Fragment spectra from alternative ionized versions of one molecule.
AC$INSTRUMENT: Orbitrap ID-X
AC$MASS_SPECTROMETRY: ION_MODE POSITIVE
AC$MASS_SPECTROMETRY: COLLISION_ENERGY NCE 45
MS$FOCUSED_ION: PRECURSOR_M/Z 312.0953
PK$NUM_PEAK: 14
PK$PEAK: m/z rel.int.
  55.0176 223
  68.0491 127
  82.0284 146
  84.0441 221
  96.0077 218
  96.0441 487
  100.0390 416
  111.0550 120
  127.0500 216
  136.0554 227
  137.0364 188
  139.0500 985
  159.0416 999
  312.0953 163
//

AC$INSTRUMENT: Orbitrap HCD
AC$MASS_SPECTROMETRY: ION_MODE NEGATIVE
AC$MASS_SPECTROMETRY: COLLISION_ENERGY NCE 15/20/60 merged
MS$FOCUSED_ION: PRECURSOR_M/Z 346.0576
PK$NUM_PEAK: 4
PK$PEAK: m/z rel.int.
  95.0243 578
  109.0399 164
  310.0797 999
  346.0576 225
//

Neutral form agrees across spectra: 311.0880 from 312.0953 as [M+H]+; 311.0882 from 346.0576 as [M+Cl]-.
1. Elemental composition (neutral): C14H12F3N3O2
2. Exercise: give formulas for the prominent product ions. from the [M+H]+ precursor, 159.0416 C8H6F3+; 139.0500 C6H7N2O2+; 136.0554 C8H7FN+; 111.0550 C5H7N2O+
3. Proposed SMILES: COc1ncc(C(=O)NCc2ccccc2C(F)(F)F)cn1
4. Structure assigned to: 2-METHOXY-N-{[2-(TRIFLUOROMETHYL)PHENYL]METHYL}PYRIMIDINE-5-CARBOXAMIDE
